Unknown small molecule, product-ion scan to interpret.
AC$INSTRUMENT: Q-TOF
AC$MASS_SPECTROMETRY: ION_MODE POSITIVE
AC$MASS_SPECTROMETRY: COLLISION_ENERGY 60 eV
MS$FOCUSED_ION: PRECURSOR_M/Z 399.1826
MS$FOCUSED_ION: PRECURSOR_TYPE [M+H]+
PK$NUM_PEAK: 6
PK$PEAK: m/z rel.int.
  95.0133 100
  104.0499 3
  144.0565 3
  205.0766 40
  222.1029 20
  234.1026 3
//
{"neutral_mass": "398.1743", "precursor_ion": "C24H23N4O2+", "fragments": "234.1026 C15H12N3+; 222.1029 C14H12N3+; 205.0766 C14H9N2+; 95.0133 C5H3O2+", "formula": "C24H22N4O2", "rdbe": "16", "groups": "amide; aniline nitrogen; benzene ring; piperidine; furan; pyrimidine", "smiles": "c1cccc2c(NC3CCN(C(=O)c4ccco4)CC3)nc(-c3ccccc3)nc12"}
